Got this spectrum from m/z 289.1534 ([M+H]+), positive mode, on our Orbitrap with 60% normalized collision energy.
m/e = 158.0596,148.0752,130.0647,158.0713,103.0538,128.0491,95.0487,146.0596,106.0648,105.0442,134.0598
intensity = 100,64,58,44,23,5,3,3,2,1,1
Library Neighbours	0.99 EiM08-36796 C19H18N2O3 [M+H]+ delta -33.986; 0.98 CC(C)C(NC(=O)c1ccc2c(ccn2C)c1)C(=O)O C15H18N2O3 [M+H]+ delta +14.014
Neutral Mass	288.1474
Candidate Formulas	C11H20F4N2O2 (+0.1 ppm), C10H21N6O2P (-0.8 ppm), C14H22F2N2S (-3.7 ppm), C14H19F3N2O (+4.1 ppm), C16H20N2O3 (-4.4 ppm); 12 CHNOPSFCl formulas within 5 ppm
Formula	C16H20N2O3
Precursor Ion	C16H21N2O3+
Class	Organic acids and derivatives / Carboxylic acids and derivatives
Groups	carboxylic acid, amide, benzene ring, indole
Name	(2S,3R)-3-methyl-2-(1-methyl-1H-indole-5-carboxamido)pentanoic acid
Smiles	C(=O)(O)C(NC(=O)c1ccc2c(ccn2C)c1)C(C)CC
